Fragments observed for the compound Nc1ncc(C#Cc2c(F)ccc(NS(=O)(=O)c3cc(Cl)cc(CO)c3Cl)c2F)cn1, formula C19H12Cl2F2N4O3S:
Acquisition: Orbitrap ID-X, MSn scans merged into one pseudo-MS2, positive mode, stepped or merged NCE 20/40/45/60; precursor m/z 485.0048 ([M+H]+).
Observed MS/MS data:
#mz	relative abundance (%)	Ion
246.071	100
219.060	39
177.039	13
198.046	11
165.039	10
191.042	8
166.046	8
245.064	8	C12H7F2N4+
192.049	7
172.043	6
138.028	5	C8H4F2+
173.051	5
